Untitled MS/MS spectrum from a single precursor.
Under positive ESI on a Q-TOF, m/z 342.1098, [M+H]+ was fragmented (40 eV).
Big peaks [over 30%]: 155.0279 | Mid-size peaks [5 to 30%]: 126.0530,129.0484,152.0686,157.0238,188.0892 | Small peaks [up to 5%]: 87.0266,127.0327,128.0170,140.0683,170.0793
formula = C12H18F3N3O3S
smiles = C(O)C(O)CN(CCC(F)(F)F)C(=O)Nc1nc(C)c(C)s1
name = 3-[(2S)-2,3-dihydroxypropyl]-1-(4,5-dimethyl-1,3-thiazol-2-yl)-3-(3,3,3-trifluoropropyl)urea
